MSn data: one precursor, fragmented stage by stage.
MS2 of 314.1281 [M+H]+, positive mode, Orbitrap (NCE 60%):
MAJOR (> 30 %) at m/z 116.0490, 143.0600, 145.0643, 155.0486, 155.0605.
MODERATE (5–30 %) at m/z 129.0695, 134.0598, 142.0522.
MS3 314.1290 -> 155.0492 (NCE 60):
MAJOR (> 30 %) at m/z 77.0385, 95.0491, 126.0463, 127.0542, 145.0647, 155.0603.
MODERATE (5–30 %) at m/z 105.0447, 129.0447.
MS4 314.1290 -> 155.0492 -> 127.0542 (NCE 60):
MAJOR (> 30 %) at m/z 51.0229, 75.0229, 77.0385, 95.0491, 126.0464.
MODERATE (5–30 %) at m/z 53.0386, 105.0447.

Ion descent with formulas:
C20H16N3O+ -(C9H9N3)-> C11H7O+ -(CO)-> C10H7+
{"formula": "C20H15N3O", "smiles": "O=C(NN=Cc1c[nH]c2ccccc12)c1cccc2ccccc12", "name": "N'-(1H-indol-3-ylmethylene)-1-naphthohydrazide"}
